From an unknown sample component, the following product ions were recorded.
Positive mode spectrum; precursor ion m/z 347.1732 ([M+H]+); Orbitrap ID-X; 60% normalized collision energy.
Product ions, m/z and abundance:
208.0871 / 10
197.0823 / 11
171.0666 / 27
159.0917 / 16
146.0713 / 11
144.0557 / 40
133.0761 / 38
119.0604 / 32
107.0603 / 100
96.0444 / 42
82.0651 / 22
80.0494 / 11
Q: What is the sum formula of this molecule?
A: C18H18N8
Q: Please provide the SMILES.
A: c1ccc(NCC2CCN(c3nc4ccccc4n4nnnc34)C2)nc1
